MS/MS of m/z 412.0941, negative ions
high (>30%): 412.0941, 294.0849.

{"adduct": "[M-H]-", "candidate_formulas": "C18H18F3N3O3S (-1.7 ppm), C15H25ClNO8P (+1.8 ppm), C11H24FNO12S (+2.5 ppm), C21H20FN3OS2 (-4.4 ppm); 104 CHNOPSFCl formulas within 5 ppm", "formula": "C18H18F3N3O3S", "groups": "amide; sulfone; benzene ring; pyrazole; trifluoromethyl", "smiles": "N(C(=O)c1c2c(nn1C1CCS(=O)(=O)C1)CCC2)c1ccccc1C(F)(F)F", "instrument": "Orbitrap ID-X", "collision_energy": "NCE 20"}
